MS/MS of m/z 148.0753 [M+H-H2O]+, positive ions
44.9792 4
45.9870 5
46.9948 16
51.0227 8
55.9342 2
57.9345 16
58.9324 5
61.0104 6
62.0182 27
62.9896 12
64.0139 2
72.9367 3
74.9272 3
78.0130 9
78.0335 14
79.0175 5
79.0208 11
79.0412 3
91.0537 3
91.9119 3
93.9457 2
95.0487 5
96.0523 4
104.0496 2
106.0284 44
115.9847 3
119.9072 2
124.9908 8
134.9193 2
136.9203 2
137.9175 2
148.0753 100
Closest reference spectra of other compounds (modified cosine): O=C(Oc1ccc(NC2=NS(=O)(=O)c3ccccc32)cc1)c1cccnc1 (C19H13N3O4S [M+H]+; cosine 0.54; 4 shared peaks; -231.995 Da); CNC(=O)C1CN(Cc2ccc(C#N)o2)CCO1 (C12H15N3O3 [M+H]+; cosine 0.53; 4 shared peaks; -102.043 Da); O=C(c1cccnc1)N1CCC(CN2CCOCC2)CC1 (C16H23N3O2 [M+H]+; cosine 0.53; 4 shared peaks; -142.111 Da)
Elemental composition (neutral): C9H11NO2
Identify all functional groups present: carboxylic acid
Resolved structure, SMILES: O=C(O)c1cc2n(c1)CCCC2
Which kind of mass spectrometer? Orbitrap ID-X
Energy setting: merged NCE 20/45/60
